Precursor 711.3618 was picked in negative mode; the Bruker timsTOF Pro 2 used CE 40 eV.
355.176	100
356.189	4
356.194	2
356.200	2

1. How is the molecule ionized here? [2M-H]-
2. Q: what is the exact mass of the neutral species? 356.1848
3. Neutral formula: C19H24N4O3
4. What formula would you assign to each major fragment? 355.176 C19H23N4O3-
